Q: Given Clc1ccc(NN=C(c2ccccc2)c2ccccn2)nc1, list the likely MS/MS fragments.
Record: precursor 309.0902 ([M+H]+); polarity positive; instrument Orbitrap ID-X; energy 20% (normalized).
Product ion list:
strong (>30%): 181.0762 230.0483 309.0904
medium (5-30%): 80.0494 96.0444 128.0136
weak (<5%): 79.0416 169.0888 246.1029 273.1140
